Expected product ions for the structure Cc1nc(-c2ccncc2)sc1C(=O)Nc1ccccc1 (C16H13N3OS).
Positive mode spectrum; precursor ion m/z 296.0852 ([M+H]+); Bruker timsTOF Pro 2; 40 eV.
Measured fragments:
strong (>30%): 105.0456 177.0488 [C9H9N2S+] 176.0411 [C9H8N2S+]
medium (5-30%): 296.0855 [C16H14N3OS+] 203.0275 [C10H7N2OS+]
weak (<5%): 175.0334 [C9H7N2S+] 179.0460 135.0147 165.0488 124.0221
CCS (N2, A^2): 176.6
